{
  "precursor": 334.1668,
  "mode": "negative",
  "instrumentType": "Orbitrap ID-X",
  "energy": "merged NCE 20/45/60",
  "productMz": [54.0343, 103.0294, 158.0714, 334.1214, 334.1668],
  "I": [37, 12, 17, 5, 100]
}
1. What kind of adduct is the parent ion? [M-H]-
2. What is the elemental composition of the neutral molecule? C19H21N5O
3. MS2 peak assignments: 158.0714 C9H8N3-
4. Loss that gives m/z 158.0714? C10H12N2O
5. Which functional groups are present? amide; aniline nitrogen; benzene ring; pyridine; pyrazole
6. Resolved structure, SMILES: CN(C)c1cccc(C(=O)NCc2cc(-c3cccnc3)nn2C)c1
